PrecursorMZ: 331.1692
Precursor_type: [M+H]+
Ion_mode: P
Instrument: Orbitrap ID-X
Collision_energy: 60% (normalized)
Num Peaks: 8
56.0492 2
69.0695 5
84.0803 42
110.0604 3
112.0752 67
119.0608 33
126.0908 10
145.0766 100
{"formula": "C15H26N2O4S", "smiles": "O=S1(=O)CCN(C(=O)C2CCCN(C(C)=O)C2)CCC1(C)C"}
